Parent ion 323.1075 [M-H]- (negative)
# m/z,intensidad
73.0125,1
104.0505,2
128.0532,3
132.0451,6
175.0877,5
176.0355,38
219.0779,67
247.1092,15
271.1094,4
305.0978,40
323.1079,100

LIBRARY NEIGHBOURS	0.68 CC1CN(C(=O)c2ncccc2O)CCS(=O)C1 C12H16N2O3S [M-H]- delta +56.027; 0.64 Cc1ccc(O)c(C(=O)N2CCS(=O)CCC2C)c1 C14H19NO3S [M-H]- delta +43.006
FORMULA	C15H20N2O4S
FRAGMENTS	305.0978 C15H17N2O3S-, 247.1092 C13H15N2O3-, 219.0779 C11H11N2O3-, 176.0355 C9H6NO3-, 175.0877 C10H11N2O-, 132.0451 C8H6NO-, 128.0532 C6H10NS-
SMILES	CC1CN(C(=O)NCc2cccc(C(=O)O)c2)CCS(=O)C1
INSTRUMENT	Bruker timsTOF Pro 2
COLLISION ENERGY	20 eV
CCS	174.1
